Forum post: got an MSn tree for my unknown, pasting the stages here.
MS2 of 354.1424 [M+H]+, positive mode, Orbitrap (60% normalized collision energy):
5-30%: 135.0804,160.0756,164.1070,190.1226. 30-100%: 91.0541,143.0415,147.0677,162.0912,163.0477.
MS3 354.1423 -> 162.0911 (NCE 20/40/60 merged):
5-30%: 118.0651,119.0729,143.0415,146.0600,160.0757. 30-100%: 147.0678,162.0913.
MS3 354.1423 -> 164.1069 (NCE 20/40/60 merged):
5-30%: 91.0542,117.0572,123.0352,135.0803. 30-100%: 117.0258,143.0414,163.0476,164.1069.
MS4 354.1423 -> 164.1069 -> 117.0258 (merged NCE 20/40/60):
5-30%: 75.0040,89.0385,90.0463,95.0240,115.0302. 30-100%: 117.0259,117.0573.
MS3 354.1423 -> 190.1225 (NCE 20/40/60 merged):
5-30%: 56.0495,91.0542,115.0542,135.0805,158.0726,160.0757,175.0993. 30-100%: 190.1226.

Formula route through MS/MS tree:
C17H19F3N3O2+ -(C7H7F3N2O)-> C10H12NO+
C17H19F3N3O2+ -(C7H5F3N2O)-> C10H14NO+
C17H19F3N3O2+ -(C5H3F3N2O)-> C12H16NO+
Question: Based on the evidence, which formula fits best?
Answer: C17H18F3N3O2
Question: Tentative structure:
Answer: COc1cccc2c1CN(C(=O)C(C)n1ccc(C(F)(F)F)n1)CC2
